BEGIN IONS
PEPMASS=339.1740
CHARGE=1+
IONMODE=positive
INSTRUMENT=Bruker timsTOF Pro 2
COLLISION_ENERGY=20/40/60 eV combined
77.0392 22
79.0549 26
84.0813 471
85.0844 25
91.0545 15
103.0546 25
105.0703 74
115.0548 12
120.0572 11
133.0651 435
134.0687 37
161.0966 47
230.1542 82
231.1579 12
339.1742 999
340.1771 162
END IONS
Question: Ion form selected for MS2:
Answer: [M+H]+
Question: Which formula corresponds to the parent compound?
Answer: C17H26N2O3S
Question: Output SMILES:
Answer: CCNS(=O)(=O)C1CCN(CCCc2ccc3c(c2)CCO3)C1
